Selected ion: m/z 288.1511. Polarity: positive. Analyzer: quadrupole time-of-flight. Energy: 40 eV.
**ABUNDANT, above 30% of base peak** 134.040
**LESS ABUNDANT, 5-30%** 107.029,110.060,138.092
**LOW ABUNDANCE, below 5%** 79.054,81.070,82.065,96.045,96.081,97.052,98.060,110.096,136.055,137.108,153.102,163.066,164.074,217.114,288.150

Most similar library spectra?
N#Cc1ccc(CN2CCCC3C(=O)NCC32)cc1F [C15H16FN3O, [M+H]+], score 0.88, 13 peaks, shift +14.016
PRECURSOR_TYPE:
[M+H]+
Which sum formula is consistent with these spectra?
C16H18FN3O
Can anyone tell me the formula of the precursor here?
C16H19FN3O+
Assign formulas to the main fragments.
138.092 C8H12NO+, 136.055 C8H7FN+, 134.040 C8H5FN+, 110.060 C6H8NO+, 107.029 C7H4F+, 98.060 C5H8NO+, 96.081 C6H10N+, 96.045 C5H6NO+
Enter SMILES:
CN1CC2C(CCCN2Cc2ccc(F)cc2C#N)C1=O
